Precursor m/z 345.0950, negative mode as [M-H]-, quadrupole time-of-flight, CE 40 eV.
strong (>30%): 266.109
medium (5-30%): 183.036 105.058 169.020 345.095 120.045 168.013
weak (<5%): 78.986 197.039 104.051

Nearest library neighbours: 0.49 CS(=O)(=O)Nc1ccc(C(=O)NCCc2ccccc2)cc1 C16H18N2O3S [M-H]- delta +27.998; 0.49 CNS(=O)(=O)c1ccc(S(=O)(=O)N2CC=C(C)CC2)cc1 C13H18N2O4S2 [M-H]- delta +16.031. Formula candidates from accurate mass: C12H16F2N6O2S (-0.2 ppm), C14H22N2O4S2 (+0.5 ppm), C16H21Cl2FN2O (+2.3 ppm), C9H20ClFN6O3S (+9.4 ppm); 92 CHNOPSFCl formulas within 10 ppm. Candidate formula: C14H22N2O4S2. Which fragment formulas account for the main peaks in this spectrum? 266.109 C13H18N2O2S-, 183.036 C8H9NO2S-, 169.020 C7H7NO2S-, 168.013 C7H6NO2S-, 105.058 C7H7N-. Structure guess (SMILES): CS(=O)(=O)Cc1cccc(NS(=O)(=O)N2CCCCCC2)c1. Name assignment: N-[3-(methanesulfonylmethyl)phenyl]azepane-1-sulfonamide.
